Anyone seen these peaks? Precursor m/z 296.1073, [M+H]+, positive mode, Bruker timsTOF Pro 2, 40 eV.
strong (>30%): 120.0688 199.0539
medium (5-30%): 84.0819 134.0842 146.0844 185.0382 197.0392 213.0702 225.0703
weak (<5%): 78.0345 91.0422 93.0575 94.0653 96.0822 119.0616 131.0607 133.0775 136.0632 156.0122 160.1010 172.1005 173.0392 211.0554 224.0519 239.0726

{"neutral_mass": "295.0991", "formula": "C13H17N3O3S", "smiles": "CS(=O)(=O)c1ccc(N2CCN(C3CC3)C(=O)C2)nc1"}
